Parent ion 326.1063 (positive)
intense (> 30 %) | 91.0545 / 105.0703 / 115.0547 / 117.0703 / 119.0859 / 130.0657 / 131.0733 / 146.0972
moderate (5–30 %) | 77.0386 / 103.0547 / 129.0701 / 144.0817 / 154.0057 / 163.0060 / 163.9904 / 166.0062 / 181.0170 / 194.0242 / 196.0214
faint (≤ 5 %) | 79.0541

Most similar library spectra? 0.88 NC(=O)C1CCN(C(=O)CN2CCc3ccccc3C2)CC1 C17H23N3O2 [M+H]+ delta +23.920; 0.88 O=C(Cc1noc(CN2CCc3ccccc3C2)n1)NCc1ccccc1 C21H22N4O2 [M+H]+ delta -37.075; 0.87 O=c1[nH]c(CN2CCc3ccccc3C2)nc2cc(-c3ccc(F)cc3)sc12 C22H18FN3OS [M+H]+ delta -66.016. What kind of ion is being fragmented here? [M+H]+. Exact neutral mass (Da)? 325.0982. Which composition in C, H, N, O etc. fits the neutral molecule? C18H16ClN3O. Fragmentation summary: 146.0972 C10H12N+; 131.0733 C9H9N+; 117.0703 C9H9+. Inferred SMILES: O=c1[nH]c(CN2CCc3ccccc3C2)nc2cc(Cl)ccc12. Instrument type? Bruker timsTOF Pro 2. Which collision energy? 60 eV. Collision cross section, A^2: 177.1.
